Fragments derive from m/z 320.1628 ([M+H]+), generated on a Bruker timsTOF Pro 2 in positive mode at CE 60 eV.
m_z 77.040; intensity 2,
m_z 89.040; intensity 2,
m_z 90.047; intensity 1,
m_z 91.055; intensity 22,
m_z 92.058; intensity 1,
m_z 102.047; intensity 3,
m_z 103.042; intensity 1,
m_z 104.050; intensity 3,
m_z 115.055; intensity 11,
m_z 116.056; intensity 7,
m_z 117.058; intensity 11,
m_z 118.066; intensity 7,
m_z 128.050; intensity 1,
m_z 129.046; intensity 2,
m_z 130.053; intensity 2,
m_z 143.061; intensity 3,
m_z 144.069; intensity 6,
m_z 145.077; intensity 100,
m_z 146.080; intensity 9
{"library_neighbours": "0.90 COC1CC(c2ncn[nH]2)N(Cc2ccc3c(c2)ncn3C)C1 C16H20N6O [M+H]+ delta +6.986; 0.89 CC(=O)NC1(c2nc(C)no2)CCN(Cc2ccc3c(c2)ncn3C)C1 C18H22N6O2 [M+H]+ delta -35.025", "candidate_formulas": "C19H20F3N (+2.3 ppm), C17H17N7 (+3.1 ppm), C9H18F5N7 (+3.6 ppm), C16H27ClFNS (+5.8 ppm), C12H25F3NO3P (+9.7 ppm); 33 CHNOPSFCl formulas within 10 ppm", "formula": "C17H17N7", "precursor_ion": "C17H18N7+", "fragments": "145.077 C9H9N2+, 144.069 C9H8N2+, 143.061 C9H7N2+, 91.055 C7H7+", "diagnostic_ions": "91.055 = benzyl/tropylium, 77.040 = phenyl", "smiles": "Cn1ncc2ccc(CNc3ncnc4c3ncn4C3CC3)cc21", "name": "9-cyclopropyl-N-[(1-methyl-1H-indazol-6-yl)methyl]-9H-purin-6-amine"}
